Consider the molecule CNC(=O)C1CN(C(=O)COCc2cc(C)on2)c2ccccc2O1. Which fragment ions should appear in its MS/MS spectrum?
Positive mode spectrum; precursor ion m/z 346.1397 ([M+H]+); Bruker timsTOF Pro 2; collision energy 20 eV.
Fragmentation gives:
# +++ 30-100%
126.0555, 154.0505
# ++ 5-30%
96.0449, 205.0979, 346.1409
